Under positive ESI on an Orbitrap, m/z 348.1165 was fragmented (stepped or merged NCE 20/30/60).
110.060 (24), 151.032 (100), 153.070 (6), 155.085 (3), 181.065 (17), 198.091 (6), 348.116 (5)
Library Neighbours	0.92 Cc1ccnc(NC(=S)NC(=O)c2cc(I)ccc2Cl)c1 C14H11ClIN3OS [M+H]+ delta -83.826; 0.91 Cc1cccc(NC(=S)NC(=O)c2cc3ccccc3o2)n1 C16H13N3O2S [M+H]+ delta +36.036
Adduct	[M+H]+
Formula	C20H17N3OS
Precursor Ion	C20H18N3OS+
Groups	amide; benzene ring; pyridine
Smiles	Cc1ccnc(NC(=S)NC(=O)c2ccc(-c3ccccc3)cc2)c1
